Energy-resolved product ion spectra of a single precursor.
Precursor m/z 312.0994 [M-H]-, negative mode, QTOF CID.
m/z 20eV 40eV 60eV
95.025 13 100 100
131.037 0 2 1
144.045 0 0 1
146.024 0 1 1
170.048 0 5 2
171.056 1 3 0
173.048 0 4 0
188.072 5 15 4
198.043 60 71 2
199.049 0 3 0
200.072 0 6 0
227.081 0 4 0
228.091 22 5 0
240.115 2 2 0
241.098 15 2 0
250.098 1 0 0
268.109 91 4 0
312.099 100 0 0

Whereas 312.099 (C16H14N3O4-) is the most intense fragment under gentle conditions, 95.025 (C4H3N2O-) prevails under harsh ones.
Product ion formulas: 268.109 C15H14N3O2-; 241.098 C14H13N2O2-; 198.043 C11H6N2O2-; 188.072 C11H10NO2-; 95.025 C4H3N2O-. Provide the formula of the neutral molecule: C16H15N3O4. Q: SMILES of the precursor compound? O=C(O)C1CCCN1C(=O)c1cccc(Oc2cnccn2)c1.
